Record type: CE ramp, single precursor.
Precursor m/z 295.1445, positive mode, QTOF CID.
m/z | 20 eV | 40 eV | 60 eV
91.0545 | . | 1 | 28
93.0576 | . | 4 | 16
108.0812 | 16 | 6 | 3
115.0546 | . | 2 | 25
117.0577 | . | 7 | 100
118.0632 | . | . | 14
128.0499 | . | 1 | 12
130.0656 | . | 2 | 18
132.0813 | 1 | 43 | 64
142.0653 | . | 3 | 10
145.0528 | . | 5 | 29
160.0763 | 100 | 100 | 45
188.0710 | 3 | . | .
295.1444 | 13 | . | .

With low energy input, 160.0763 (C10H10NO+) is the prominent product ion; with high energy input, 117.0577 (C8H7N+) is.
Question: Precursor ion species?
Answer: [M+H]+
Question: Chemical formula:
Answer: C18H18N2O2
Question: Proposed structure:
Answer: CN(C(=O)C1CC(=O)N(C)c2ccccc21)c1ccccc1
Question: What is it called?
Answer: N,1-dimethyl-2-oxo-N-phenyl-1,2,3,4-tetrahydroquinoline-4-carboxamide
